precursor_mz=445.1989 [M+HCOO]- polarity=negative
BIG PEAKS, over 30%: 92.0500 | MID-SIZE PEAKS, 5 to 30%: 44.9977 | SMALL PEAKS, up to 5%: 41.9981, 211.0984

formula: C23H24N6O
precursor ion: C24H25N6O3-
fragments: 92.0500 C6H6N-
diagnostic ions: 41.9981 = cyanate
smiles: O=C(Nc1ccccc1)N1CCC(Nc2nc(-c3cccnc3)nc3c2CCC3)C1
instrument: Orbitrap ID-X
collision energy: 60% (normalized)
